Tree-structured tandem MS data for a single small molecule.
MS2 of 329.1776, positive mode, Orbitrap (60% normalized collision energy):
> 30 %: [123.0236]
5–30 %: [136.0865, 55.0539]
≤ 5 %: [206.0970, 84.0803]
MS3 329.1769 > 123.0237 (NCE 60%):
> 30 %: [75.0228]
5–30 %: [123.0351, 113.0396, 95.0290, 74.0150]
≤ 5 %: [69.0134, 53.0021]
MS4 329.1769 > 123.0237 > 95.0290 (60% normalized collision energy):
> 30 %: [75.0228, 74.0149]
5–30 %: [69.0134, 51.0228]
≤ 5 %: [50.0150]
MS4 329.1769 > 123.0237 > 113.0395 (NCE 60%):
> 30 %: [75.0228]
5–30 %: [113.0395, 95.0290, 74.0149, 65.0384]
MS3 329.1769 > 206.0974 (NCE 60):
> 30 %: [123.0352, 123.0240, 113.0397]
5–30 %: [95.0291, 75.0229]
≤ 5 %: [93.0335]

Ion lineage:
C18H22FN4O+ -(C11H18N4)-> C7H4FO+ -(CO)-> C6H4F+
C18H22FN4O+ -(C6H9N3)-> C12H13FNO+
ADDUCT: [M+H]+
FORMULA: C18H21FN4O
SMILES: O=C(c1ccccc1F)N1CCCCC1c1nncn1CC1CC1
NAME: 2-[4-(CYCLOPROPYLMETHYL)-4H-1,2,4-TRIAZOL-3-YL]-1-(2-FLUOROBENZOYL)PIPERIDINE
